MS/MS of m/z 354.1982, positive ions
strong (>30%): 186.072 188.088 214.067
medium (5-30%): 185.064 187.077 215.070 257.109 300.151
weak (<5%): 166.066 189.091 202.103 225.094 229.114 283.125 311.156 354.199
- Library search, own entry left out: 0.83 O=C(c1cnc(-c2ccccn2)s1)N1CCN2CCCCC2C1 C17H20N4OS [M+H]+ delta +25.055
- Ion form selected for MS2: [M+H]+
- Molecular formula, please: C21H24FN3O
- Fragment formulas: 257.109 C15H14FN2O+; 214.067 C13H9FNO+; 188.088 C12H11FN+; 186.072 C12H9FN+; 185.064 C12H8FN+
- Report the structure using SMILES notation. O=C(c1cc(C2CC2)nc2ccc(F)cc12)N1CCN(CC2CC2)CC1
- Name: 2-cyclopropyl-4-[4-(cyclopropylmethyl)piperazine-1-carbonyl]-6-fluoroquinoline
- Instrument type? Bruker timsTOF Pro 2
- CE: 40 eV
- CCS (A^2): 195.3
